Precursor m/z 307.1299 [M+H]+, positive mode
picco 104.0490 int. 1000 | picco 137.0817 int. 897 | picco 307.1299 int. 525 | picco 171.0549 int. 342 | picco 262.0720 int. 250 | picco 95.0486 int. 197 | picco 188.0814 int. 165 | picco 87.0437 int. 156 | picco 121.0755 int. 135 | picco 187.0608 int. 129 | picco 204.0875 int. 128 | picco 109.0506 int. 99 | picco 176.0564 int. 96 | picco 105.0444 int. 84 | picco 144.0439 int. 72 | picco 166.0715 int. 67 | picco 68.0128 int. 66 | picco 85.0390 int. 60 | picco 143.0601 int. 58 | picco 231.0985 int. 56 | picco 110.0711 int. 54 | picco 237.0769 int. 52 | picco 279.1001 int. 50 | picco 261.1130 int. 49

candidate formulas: C12H19FN2O6 (-0.3 ppm), C16H14N6O (-0.9 ppm), C13H23FN2OS2 (-3.1 ppm), C13H20F2N2O2S (+4.1 ppm); 20 CHNOPSFCl formulas within 5 ppm
formula: C16H14N6O
precursor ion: C16H15N6O+
groups: nitrile, benzene ring, pyrazole, pyrimidine
smiles: CCc1nn(-c2cc(Oc3ccccc3)ncn2)c(N)c1C#N
name: 5-amino-3-ethyl-1-(6-phenoxy-4-pyrimidinyl)-1H-pyrazole-4-carbonitrile
instrument: Orbitrap ID-X
collision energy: NCE 45%
